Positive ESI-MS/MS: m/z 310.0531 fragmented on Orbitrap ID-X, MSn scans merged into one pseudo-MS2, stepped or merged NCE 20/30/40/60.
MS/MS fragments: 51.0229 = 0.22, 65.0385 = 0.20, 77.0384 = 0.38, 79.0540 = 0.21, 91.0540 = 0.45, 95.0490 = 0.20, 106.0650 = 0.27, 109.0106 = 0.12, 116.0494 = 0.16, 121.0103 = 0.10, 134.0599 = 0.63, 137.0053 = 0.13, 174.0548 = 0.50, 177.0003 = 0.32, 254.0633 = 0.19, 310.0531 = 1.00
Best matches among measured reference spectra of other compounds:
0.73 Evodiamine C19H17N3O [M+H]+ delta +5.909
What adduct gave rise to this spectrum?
[M+H-H2O]+
Which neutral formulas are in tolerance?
C17H13NO4S (-0.4 ppm), C18H6FN5O (+2.3 ppm), C10H7F6N5O (+2.8 ppm), C18H14FNS2 (+3.7 ppm), C14H14FNO5S (-3.9 ppm); 43 CHNOPSFCl formulas within 5 ppm
Composition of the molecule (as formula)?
C17H13NO4S
Annotated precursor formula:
C17H12NO3S+
Give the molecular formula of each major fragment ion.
254.0633 C15H12NOS+; 177.0003 C9H5O2S+; 174.0548 C10H8NO2+; 134.0599 C8H8NO+; 116.0494 C8H6N+; 95.0490 C6H7O+; 79.0540 C6H7+; 77.0384 C6H5+
What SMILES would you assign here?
S(c1ccccc1C(=O)O)c1c(O)c2ccccc2n(C)c1=O
